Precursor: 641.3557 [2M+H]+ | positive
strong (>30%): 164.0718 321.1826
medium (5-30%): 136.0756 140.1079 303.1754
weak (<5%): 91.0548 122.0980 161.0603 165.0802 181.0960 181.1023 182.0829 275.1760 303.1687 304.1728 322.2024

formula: C17H24N2O4
fragments: 321.1826 C17H25N2O4+; 164.0718 C9H10NO2+; 136.0756 C8H10NO+
smiles: CC(C)c1cc(C(=O)N2CCCCC2CCC(=O)O)cc(O)n1
instrument: Bruker timsTOF Pro 2
collision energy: 60 eV
ccs: 245.7
